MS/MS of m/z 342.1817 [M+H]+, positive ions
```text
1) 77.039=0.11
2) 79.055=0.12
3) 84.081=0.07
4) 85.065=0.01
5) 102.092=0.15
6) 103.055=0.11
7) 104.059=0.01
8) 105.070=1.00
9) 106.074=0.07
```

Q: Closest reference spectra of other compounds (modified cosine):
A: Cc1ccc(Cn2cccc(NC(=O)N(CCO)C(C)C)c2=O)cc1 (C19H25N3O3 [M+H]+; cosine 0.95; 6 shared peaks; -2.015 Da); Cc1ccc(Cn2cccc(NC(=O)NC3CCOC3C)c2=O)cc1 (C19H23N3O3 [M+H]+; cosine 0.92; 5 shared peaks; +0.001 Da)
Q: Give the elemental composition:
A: C19H23N3O3
Q: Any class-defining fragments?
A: 77.039 = phenyl
Q: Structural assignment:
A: Cc1ccc(Cn2cccc(NC(=O)N3CCCC3CO)c2=O)cc1
Q: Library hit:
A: (2R)-2-(hydroxymethyl)-N-{1-[(4-methylphenyl)methyl]-2-oxo-1,2-dihydropyridin-3-yl}pyrrolidine-1-carboxamide
Q: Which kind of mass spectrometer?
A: Bruker timsTOF Pro 2
Q: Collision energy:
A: 60 eV
Q: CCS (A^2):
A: 185.4
